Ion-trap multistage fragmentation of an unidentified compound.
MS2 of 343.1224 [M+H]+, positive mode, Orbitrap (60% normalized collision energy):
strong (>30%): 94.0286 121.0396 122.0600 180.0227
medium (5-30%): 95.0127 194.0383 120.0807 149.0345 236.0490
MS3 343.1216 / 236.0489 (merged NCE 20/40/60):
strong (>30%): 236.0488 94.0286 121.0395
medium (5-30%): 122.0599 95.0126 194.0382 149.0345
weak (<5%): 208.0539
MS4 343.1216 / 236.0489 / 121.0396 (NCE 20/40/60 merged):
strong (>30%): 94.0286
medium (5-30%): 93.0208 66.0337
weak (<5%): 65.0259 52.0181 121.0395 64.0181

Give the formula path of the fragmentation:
C17H19N4O2S+, minus C7H9N gives C10H10N3O2S+
Identify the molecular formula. C17H18N4O2S. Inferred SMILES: CCn1c(SCC(=O)Nc2ccccc2C)nnc1-c1ccco1.
